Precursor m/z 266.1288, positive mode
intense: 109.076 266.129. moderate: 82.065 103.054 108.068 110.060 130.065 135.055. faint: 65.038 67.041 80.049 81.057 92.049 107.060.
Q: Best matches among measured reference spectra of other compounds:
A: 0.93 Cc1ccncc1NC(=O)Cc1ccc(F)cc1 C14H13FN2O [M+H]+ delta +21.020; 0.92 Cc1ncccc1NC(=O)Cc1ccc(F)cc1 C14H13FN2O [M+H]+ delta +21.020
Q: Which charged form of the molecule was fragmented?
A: [M+H]+
Q: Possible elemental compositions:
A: C16H15N3O (0.0 ppm), C8H16F5N3O (+0.6 ppm), C8H19N5O3S (+2.5 ppm); 6 CHNOPSFCl formulas within 5 ppm
Q: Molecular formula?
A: C16H15N3O
Q: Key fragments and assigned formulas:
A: 135.055 C7H7N2O+; 130.065 C9H8N+; 109.076 C6H9N2+; 108.068 C6H8N2+; 103.054 C8H7+
Q: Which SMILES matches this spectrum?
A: n1ccc(C)c(NC(=O)C(C)c2cccc(C#N)c2)c1
Q: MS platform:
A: Orbitrap ID-X
Q: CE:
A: stepped or merged NCE 20/45/60
